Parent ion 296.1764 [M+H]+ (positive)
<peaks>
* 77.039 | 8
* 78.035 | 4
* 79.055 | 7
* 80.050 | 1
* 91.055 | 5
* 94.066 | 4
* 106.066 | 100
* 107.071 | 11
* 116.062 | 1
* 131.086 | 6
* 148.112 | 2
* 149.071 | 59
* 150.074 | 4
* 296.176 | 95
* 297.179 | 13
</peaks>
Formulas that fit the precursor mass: C18H21N3O (+2.2 ppm), C8H19F2N9O (+3.6 ppm), C8H22FN9S (-4.0 ppm); 15 CHNOPSFCl formulas within 10 ppm
Elemental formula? C18H21N3O
Suggested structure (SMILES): Cc1ccncc1CNC(=O)NCC1CC1c1ccccc1
Any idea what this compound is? 1-[(4-methylpyridin-3-yl)methyl]-3-{[(1R,2R)-2-phenylcyclopropyl]methyl}urea
Instrument: Bruker timsTOF Pro 2
Energy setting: stepped 20/40/60 eV
